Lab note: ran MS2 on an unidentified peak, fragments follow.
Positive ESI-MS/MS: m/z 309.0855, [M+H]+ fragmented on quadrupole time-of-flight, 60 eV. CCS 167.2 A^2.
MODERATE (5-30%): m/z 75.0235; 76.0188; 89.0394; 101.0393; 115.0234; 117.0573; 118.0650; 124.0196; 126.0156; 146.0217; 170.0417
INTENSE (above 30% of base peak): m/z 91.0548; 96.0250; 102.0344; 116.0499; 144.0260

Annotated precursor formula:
C15H12F3N2O2+
Formula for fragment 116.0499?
C8H6N+
Molecular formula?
C15H11F3N2O2
Substructures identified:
nitrile; benzene ring; pyridine; trifluoromethyl
Which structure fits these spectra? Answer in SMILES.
N#Cc1cccc(OCCn2cccc(C(F)(F)F)c2=O)c1
